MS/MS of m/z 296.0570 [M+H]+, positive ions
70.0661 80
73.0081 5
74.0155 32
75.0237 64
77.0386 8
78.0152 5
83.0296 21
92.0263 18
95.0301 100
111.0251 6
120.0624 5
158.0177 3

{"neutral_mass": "295.0490", "formula": "C11H12F3NO3S", "fragments": "77.0386 C6H5+; 74.0155 C6H2+; 70.0661 C4H8N+", "smiles": "O=S(=O)(c1ccccc1OC(F)(F)F)N1CCCC1", "instrument": "Bruker timsTOF Pro 2", "collision_energy": "60 eV", "ccs": "150.1"}
